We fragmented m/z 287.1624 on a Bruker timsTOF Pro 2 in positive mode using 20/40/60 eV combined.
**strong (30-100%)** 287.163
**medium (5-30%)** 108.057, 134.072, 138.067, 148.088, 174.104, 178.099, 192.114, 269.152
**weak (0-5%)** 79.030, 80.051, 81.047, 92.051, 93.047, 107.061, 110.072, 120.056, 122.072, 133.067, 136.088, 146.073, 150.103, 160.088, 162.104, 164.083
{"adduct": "[M+H]+", "formula": "C14H18N6O", "smiles": "c1cnc(NCC2CCC(c3nc(C4CC4)n[nH]3)O2)cn1"}
